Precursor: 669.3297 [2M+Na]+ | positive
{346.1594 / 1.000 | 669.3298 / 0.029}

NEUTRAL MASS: 323.1697
FORMULA: C18H23F2NO2
INSTRUMENT: Bruker timsTOF Pro 2
COLLISION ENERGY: stepped 20/40/60 eV
CCS: 263.3
